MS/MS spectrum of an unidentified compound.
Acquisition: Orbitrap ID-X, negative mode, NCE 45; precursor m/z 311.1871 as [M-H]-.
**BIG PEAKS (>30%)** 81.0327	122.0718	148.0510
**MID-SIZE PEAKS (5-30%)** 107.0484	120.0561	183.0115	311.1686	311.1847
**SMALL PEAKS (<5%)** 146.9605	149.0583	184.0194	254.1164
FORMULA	C18H24N4O
SMILES	CC(C)CC(NC(=O)C1CCn2ncnc2C1)c1ccccc1
